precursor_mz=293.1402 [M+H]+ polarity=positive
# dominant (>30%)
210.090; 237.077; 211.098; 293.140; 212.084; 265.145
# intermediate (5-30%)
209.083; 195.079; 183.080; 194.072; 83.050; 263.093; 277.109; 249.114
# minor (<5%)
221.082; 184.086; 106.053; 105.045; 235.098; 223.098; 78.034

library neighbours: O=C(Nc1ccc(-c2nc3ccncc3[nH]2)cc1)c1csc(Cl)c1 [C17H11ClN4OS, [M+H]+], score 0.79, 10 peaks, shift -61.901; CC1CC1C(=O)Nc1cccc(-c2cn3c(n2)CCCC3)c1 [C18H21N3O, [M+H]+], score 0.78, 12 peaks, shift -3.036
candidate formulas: C17H16N4O (+1.8 ppm), C17H24S2 (+3.4 ppm), C9H20N6O3S (+4.0 ppm); 25 CHNOPSFCl formulas within 10 ppm
formula: C17H16N4O
fragments: 237.077 C13H9N4O+; 212.084 C12H10N3O+; 211.098 C12H11N4+
smiles: CC1(C(=O)Nc2ccc3[nH]c(-c4ccccn4)nc3c2)CC1
instrument: Bruker timsTOF Pro 2
collision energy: 40 eV
ccs: 175.6
